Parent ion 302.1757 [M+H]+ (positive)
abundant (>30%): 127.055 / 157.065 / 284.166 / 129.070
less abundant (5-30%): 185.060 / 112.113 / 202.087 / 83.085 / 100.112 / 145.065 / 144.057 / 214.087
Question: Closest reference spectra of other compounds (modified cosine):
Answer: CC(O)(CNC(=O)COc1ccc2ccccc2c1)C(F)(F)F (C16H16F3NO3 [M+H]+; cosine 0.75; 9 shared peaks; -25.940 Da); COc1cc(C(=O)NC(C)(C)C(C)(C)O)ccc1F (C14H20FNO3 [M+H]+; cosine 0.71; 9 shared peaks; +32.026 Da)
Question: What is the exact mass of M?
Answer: 301.1678
Question: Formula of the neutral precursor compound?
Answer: C18H23NO3
Question: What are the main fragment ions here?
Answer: 284.166 C18H22NO2+; 157.065 C11H9O+; 127.055 C10H7+
Question: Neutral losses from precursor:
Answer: H2O (water) to 284.166
Question: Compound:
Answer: N-(2-hydroxy-4-methylpentyl)-2-(naphthalen-2-yloxy)acetamide
Question: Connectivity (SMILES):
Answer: CC(C)CC(O)CNC(=O)COc1ccc2ccccc2c1
Question: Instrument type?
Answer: Bruker timsTOF Pro 2
Question: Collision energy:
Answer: 20/40/60 eV combined
Question: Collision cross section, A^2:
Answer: 179.7
